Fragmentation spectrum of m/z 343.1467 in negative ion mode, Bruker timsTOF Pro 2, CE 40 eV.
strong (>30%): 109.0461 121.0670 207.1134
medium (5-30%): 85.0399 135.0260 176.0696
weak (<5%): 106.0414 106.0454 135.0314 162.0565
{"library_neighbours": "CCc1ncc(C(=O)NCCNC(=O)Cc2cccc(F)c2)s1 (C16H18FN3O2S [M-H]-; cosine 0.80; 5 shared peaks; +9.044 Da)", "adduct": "[M-H]-", "candidate_formulas": "C20H25O3P (-0.4 ppm), C19H21FN2O3 (+1.0 ppm), C18H26ClFO3 (-4.3 ppm), C14H30ClO5P (+5.9 ppm), C17H20F4N2O (+8.1 ppm); 60 CHNOPSFCl formulas within 10 ppm", "formula": "C19H21FN2O3", "fragments": "207.1134 C11H15N2O2-, 162.0565 C9H8NO2-, 135.0260 C8H4FO-, 109.0461 C7H6F-, 106.0414 C7H6O-, 85.0399 C3H5N2O-", "smiles": "COc1ccc(C(=O)NCCNC(=O)Cc2ccc(F)cc2)c(C)c1"}
